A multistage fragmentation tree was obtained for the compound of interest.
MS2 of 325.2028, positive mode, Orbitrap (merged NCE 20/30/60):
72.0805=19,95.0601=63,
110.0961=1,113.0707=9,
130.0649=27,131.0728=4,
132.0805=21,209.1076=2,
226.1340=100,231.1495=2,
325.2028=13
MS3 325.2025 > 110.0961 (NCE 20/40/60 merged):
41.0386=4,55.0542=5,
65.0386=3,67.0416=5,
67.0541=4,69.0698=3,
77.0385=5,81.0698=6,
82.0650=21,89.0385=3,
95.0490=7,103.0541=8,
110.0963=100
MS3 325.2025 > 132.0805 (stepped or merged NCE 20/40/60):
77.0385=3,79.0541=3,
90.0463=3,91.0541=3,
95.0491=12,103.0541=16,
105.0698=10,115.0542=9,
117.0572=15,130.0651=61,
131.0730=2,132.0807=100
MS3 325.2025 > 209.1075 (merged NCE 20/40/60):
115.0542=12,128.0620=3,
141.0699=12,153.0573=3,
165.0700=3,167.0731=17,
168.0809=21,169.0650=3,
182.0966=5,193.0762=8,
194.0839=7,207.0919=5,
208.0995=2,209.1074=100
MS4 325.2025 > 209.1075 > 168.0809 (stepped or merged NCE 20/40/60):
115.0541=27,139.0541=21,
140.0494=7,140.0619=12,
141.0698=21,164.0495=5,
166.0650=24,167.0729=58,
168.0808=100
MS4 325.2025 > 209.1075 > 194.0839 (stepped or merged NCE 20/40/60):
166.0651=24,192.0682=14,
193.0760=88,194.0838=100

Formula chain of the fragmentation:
C19H25N4O+ -(C12H13N3O)-> C7H12N+
C19H25N4O+ -(C10H15N3O)-> C9H10N+
C19H25N4O+ -(C5H12N2O)-> C14H13N2+ -(C2H3N)-> C12H10N+
C19H25N4O+ -(C5H12N2O)-> C14H13N2+ -(CH3)-> C13H10N2+
Question: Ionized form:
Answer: [M+H]+
Question: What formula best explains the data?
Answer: C19H24N4O
Question: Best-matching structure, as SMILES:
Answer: Cc1cc(CN2Cc3ccccc3CC2C(=O)N2CCCC2)n[nH]1
